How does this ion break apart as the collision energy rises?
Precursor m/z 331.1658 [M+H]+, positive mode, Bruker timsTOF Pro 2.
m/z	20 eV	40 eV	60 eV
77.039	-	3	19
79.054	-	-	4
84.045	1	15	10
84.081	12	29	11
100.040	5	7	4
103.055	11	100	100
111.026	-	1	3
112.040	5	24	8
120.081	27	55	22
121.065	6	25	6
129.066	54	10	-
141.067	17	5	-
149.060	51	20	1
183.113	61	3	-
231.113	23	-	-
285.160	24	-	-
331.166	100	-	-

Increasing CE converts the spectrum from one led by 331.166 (C18H23N2O4+) to one led by 103.055 (C8H7+).
- Give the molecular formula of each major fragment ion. 285.160 C17H21N2O2+, 231.113 C13H15N2O2+, 183.113 C9H15N2O2+, 149.060 C9H9O2+, 141.067 C6H9N2O2+, 129.066 C5H9N2O2+, 121.065 C8H9O+, 120.081 C8H10N+
- Molecular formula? C18H22N2O4
- Structure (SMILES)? O=C1CC(C(=O)NC(C)(C(=O)O)c2ccccc2)CN1CC1CC1
